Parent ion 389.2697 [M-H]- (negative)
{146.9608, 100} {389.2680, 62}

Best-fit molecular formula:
C24H38O4
MS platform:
Orbitrap ID-X
Which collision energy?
NCE 60
